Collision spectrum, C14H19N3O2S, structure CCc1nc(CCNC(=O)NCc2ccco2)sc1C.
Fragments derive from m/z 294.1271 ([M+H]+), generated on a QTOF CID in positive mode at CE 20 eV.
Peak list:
strong [>30%]: 197.0753 [C9H13N2OS+]. medium [5-30%]: 171.0959 [C8H15N2S+] / 154.0693 [C8H12NS+] / 199.0714. weak [<5%]: 294.1280 [C14H20N3O2S+] / 81.0343 [C5H5O+].
Ion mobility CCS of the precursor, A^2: 168.1
